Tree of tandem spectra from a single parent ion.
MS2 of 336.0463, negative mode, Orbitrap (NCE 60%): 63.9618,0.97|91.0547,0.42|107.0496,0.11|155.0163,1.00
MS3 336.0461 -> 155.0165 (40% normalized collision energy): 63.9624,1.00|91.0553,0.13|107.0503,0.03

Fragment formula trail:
C16H15ClNO3S- -(C9H8ClNO)-> C7H7O2S-
- Anyone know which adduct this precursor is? [M-H]-
- Which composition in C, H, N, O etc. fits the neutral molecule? C16H16ClNO3S
- Annotated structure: Cc1ccc(S(=O)(=O)CCC(=O)Nc2ccc(Cl)cc2)cc1
